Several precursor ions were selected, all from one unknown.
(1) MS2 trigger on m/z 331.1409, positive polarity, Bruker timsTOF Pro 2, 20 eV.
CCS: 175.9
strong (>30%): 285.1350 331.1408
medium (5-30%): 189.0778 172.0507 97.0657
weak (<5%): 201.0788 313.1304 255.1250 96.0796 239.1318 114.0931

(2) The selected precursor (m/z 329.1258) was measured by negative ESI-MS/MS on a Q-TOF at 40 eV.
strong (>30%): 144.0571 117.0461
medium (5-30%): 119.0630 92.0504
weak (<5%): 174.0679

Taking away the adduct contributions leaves 330.1336 from 331.1409 as [M+H]+; 330.1331 from 329.1258 as [M-H]-.
formula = C16H18N4O4
fragments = from the [M-H]- precursor, 144.0571 C8H6N3-; 92.0504 C6H6N-
smiles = O=C(NC(C(=O)O)C1CCCOC1)c1ncn(-c2ccccc2)n1
